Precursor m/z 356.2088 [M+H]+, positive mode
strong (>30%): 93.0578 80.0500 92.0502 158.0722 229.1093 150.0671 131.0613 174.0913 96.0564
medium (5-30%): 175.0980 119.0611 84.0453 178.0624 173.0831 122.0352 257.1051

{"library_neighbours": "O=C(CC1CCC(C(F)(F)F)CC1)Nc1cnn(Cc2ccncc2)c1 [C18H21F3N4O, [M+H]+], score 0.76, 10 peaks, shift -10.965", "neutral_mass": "355.2008", "formula": "C19H25N5O2", "smiles": "CCC(CC)N1CC(C(=O)Nc2cnn(Cc3ccncc3)c2)CC1=O", "instrument": "Bruker timsTOF Pro 2", "collision_energy": "60 eV", "ccs": "179.9"}
